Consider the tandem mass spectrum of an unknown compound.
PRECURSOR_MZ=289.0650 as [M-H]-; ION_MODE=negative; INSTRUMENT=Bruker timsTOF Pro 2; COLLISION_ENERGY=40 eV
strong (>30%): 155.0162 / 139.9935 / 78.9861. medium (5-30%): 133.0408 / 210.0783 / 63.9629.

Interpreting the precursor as [M-H]- gives M = 289.0650 + 1.0073, i.e. 290.0723 Da.
54 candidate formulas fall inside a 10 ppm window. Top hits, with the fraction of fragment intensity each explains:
C14H14N2O3S -0.8 ppm, 100%
C10H18F3O2PS +1.9 ppm, 100%
C8H15N6O2PS +2.7 ppm, 100%
C11H15FN2O4S -4.8 ppm, 100%
Candidate C14H14N2O3S preferred (-0.8 ppm, RDBE 9); candidates such as C10H18F3O2PS achieve the same coverage only with more heteroatom kinds.
Taking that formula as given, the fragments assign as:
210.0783 C13H10N2O-, loss of CH3O2S
155.0162 C7H7O2S-, loss of C7H6N2O
139.9935 C6H4O2S-, loss of C8H9N2O
133.0408 C7H5N2O-, loss of C7H8O2S
78.9861 CH3O2S-, loss of C13H10N2O
Result: 4-methanesulfonyl-N-(6-methylpyridin-2-yl)benzamide | C14H14N2O3S | Cc1cccc(NC(=O)c2ccc(S(C)(=O)=O)cc2)n1
